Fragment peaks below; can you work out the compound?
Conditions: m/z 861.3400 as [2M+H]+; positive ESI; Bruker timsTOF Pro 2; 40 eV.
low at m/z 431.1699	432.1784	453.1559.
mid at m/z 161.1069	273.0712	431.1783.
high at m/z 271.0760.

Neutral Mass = 430.1675
Precursor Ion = C42H53N8O8S2+
Fragments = 161.1069 C10H13N2+
Formula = C21H26N4O4S
Rdbe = 11
Groups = amide; sulfonamide; benzene ring; pyridine; indole
Smiles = CCN(CC)S(=O)(=O)c1ccc(=O)n(CC(=O)NCCc2c[nH]c3ccccc23)c1
Name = 2-[5-(diethylsulfamoyl)-2-oxo-1,2-dihydropyridin-1-yl]-N-[2-(1H-indol-3-yl)ethyl]acetamide
